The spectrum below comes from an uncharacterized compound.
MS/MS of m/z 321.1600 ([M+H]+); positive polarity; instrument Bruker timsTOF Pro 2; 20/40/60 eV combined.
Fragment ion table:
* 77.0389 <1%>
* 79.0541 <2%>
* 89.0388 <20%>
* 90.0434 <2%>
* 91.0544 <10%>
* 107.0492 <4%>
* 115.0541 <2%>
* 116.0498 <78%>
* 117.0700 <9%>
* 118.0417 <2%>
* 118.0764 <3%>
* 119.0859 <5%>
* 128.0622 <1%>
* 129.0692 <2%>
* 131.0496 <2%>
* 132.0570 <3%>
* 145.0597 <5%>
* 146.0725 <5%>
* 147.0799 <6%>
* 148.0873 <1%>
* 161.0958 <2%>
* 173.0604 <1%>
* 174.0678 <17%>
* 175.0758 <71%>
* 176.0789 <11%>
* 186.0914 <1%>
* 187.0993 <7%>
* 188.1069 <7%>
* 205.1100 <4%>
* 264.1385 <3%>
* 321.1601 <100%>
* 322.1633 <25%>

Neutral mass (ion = [M+H]+): 321.1600 - 1.0073 = 320.1527 Da.
How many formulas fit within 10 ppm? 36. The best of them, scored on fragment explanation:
C20H20N2O2 +0.8 ppm, 83%
C17H21FN2O3 -2.8 ppm, 82%
C17H24N2O2S -9.8 ppm, 82%
Formula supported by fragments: C20H20N2O2, +0.8 ppm, RDBE 12.
Assigned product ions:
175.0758 C11H11O2+, loss of C9H10N2
174.0678 C11H10O2+, loss of C9H11N2
116.0498 C8H6N+, loss of C12H15NO2
91.0544 C7H7+, loss of C13H14N2O2; benzyl/tropylium
89.0388 C7H5+, loss of C13H16N2O2
Bond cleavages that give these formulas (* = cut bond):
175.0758 *C(=O)c1cc2c(cc1O)CCCC2
174.0678 *C(=O)c1cc2c(cc1O)CCCC2
116.0498 *Cc1ccc(C#N)cc1
91.0544 *Cc1ccc(*)cc1
The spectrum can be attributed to N-[(4-cyanophenyl)methyl]-3-hydroxy-N-methyl-5,6,7,8-tetrahydronaphthalene-2-carboxamide, C20H20N2O2, CN(Cc1ccc(C#N)cc1)C(=O)c1cc2c(cc1O)CCCC2.
